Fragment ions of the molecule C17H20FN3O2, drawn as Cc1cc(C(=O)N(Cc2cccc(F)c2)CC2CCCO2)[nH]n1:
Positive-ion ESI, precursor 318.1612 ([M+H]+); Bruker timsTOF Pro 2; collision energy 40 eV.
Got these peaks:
ion at 83.0297, 4 | ion at 109.0449, 100 | ion at 217.0777, 6
Ion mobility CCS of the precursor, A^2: 173.6
